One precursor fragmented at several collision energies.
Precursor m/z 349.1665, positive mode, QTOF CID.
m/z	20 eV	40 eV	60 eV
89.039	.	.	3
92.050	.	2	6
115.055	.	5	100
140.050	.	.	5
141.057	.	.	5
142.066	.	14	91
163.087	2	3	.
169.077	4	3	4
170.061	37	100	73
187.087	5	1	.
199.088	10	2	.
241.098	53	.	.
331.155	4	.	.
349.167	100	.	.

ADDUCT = [M+H]+
FRAGMENTS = 241.098 C14H13N2O2+; 199.088 C12H11N2O+; 170.061 C11H8NO+; 142.066 C10H8N+
FORMULA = C20H20N4O2
SMILES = Cc1ccc2cccc(C(=O)NCCC(=O)NCc3cccnc3)c2n1
